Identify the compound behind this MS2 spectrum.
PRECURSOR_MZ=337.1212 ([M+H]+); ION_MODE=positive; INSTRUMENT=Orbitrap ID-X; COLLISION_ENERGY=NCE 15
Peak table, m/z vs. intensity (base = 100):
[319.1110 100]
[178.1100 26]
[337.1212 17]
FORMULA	C16H20N2O4S
SMILES	O=S(=O)(c1ccccc1)N1CCN(CC(O)c2ccco2)CC1
